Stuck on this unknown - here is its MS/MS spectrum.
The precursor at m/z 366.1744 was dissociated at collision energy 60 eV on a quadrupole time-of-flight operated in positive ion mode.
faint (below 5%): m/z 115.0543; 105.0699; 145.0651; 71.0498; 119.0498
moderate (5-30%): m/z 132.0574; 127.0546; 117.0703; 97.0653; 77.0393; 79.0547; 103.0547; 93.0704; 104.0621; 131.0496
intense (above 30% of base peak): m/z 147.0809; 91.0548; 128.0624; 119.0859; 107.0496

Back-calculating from [M+H]+, 366.1744 - 1.0073 yields a neutral mass of 365.1671 Da.
Elemental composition C19H27NO4S (+2.9 ppm, RDBE 7), picked from 56 formulas within 10 ppm.
Candidate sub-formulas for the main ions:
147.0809 C10H11O+, loss of C9H17NO3S
132.0574 C9H8O+, loss of C10H20NO3S
128.0624 C10H8+, loss of C9H20NO4S
127.0546 C10H7+, loss of C9H21NO4S
119.0859 C9H11+, loss of C10H17NO4S
107.0496 C7H7O+, loss of C12H21NO3S; hydroxybenzyl
91.0548 C7H7+, loss of C12H21NO4S; benzyl/tropylium
Bond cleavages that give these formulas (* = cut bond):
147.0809 *CCc1ccc2c(c1)CCO2
132.0574 *Cc1ccc2c(c1)CCO2
Structure: c12cc(CCS(=O)(=O)N3CC(C)(C)C3C3CCCO3)ccc1OCC2 (C19H27NO4S).
